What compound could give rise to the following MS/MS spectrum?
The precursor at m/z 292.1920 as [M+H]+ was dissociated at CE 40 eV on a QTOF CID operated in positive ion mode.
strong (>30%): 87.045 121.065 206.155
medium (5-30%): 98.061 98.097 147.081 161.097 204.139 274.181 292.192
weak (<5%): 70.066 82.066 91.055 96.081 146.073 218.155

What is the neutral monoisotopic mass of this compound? 291.1834. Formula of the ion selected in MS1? C17H26NO3+. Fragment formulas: 206.155 C13H20NO+; 121.065 C8H9O+; 98.097 C6H12N+; 98.061 C5H8NO+; 87.045 C4H7O2+. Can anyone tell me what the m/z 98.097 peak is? C6H12N+. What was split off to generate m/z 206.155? C4H6O2. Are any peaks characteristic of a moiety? 121.065 = methoxybenzyl, 91.055 = benzyl/tropylium. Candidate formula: C17H25NO3. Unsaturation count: 6. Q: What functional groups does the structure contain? carboxylic acid; methoxy; tertiary amine; benzene ring; piperidine. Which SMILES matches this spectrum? COc1ccc(CC2CCN(CCCC(=O)O)CC2)cc1. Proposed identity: 4-{4-[(4-methoxyphenyl)methyl]piperidin-1-yl}butanoic acid.
